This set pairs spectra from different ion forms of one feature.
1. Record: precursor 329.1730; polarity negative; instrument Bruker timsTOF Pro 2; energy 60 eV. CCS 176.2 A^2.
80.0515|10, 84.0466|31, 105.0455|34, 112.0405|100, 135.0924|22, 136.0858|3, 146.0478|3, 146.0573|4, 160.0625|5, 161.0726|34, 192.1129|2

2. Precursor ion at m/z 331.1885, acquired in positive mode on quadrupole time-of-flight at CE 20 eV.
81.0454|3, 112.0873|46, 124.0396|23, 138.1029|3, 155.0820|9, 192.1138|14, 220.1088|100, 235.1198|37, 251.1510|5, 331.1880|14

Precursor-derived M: 330.1803 from 329.1730 as [M-H]-, 330.1812 from 331.1885 as [M+H]+.
- Which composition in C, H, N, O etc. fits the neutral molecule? C16H22N6O2
- Main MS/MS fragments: from the [M-H]- precursor, 161.0726 C9H9N2O-, 135.0924 C8H11N2-, 112.0405 C5H6NO2-, 105.0455 C6H5N2-, 84.0466 C4H6NO-
- Enter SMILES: Cc1c(C2C(C(=O)N(C)Cc3ncc[nH]3)CC(=O)N2C)cnn1C
